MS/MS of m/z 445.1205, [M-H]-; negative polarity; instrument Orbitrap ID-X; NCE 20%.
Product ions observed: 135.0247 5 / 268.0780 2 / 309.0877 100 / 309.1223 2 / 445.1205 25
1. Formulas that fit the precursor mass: C25H19FN2O5 (-0.1 ppm), C22H24Cl2N4O2 (+0.3 ppm), C15H26ClF2N4O5P (-4.4 ppm), C17H23F5N2O4S (-4.7 ppm); 145 CHNOPSFCl formulas within 5 ppm
2. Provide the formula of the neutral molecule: C25H19FN2O5
3. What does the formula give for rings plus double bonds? 17
4. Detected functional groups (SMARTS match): amide; benzene ring; furan; aryl fluoride
5. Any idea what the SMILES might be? O=C(Cc1ccc(F)cc1)Nc1c(C(=O)Nc2ccc3c(c2)OCCO3)oc2ccccc12
